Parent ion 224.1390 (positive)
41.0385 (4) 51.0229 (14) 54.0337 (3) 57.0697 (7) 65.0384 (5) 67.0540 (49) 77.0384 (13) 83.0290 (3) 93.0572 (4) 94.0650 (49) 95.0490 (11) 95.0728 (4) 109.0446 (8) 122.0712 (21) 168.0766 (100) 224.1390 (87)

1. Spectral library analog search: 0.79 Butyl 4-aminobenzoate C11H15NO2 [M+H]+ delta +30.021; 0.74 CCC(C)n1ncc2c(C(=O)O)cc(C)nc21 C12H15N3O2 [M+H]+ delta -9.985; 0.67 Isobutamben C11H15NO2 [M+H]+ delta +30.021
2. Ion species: [M+H]+
3. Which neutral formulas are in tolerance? C11H17N3O2 (-1.6 ppm), C6H18ClN7 (+2.3 ppm)
4. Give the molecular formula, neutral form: C11H17N3O2
5. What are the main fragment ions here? 168.0766 C7H10N3O2+, 122.0712 C6H8N3+, 67.0540 C5H7+, 57.0697 C4H9+, 51.0229 C4H3+
6. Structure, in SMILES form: CC(C)Cn1nnc2c1CC(C(=O)O)CC2
7. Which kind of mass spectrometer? Orbitrap ID-X, MSn scans merged into one pseudo-MS2
8. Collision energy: merged NCE 20/30/40/60
